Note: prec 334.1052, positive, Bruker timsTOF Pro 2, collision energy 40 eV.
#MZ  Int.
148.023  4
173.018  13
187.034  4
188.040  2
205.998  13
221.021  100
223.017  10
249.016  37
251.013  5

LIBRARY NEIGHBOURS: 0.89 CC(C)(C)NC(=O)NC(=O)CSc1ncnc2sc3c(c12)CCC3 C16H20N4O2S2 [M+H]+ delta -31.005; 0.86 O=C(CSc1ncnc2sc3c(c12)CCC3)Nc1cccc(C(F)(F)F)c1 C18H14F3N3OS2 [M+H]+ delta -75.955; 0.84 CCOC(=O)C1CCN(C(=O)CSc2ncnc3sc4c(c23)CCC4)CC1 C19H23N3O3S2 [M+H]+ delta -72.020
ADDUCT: [M+H]+
FORMULA: C16H19N3OS2
SMILES: CCN(C(=O)CSc1ncnc2sc3c(c12)CCC3)C1CC1
